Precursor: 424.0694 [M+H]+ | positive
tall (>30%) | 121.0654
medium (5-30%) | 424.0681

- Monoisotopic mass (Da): 423.0616
- Formula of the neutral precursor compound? C18H22BrN3O2S
- Which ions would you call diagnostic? 121.0654 = methoxybenzyl
- Which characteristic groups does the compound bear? amide; methoxy; tertiary amine; benzene ring; thiazole; aryl bromide
- Candidate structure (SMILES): COc1ccc(CN2CCCN(C(=O)c3nc(C)sc3Br)CC2)cc1
- MS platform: Bruker timsTOF Pro 2
- CE: 20 eV
- Collision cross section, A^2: 188.4
